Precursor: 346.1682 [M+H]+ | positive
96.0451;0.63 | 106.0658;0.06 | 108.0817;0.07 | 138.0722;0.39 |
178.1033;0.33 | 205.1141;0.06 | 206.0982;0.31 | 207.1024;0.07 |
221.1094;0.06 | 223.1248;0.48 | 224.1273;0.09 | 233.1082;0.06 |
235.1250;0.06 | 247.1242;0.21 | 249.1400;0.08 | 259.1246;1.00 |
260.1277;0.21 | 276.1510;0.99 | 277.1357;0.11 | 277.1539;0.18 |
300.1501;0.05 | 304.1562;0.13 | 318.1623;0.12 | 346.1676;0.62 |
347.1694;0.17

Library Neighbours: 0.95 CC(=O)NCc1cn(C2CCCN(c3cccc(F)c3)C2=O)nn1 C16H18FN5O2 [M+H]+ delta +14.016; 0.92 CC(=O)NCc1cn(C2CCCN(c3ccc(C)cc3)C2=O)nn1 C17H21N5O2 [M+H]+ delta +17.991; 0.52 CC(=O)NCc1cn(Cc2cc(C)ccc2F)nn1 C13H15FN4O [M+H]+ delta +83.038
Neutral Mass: 345.1601
Candidate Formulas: C12H23F4N5S (-0.3 ppm), C17H20FN5O2 (+2.4 ppm), C14H30ClFNO3P (-7.7 ppm); 49 CHNOPSFCl formulas within 10 ppm
Formula: C17H20FN5O2
Fragments: 206.0982 C12H13FNO+; 178.1033 C11H13FN+; 138.0722 C8H9FN+
Groups: amide, lactam, benzene ring, aryl fluoride
Smiles: CC(=O)NCc1cn(C2CCCN(c3ccc(F)cc3C)C2=O)nn1
Instrument: Bruker timsTOF Pro 2
Collision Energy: 20 eV
Ccs: 184.6
